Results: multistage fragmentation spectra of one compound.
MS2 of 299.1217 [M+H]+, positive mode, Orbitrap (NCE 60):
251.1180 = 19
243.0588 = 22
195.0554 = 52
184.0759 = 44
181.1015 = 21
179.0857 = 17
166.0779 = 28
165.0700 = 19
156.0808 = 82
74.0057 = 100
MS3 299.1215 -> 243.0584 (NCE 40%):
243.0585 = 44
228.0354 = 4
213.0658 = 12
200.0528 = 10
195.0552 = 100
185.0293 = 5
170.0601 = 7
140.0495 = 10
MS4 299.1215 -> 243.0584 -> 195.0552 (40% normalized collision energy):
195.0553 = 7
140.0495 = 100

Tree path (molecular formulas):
C17H19N2OS+ -(C4H8)-> C13H11N2OS+ -(CH4S)-> C12H7N2O+
- Composition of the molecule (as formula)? C17H18N2OS
- Top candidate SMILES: CSc1nc(=O)c2c([nH]1)-c1ccccc1CC21CCCC1
